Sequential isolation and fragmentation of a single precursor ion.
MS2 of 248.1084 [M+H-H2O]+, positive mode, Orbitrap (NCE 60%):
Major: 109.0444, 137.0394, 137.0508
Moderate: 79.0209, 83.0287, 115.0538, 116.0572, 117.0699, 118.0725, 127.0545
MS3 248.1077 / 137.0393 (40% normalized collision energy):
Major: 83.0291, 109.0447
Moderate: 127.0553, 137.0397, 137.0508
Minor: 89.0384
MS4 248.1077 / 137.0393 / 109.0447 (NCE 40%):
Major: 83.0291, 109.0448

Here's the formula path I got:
C14H15FNO2+, minus C6H9NO gives C8H6FO+, minus CO gives C7H6F+
formula: C14H16FNO3
smiles: Cc1cc(C(=O)N2CCCC(C(=O)O)C2)ccc1F
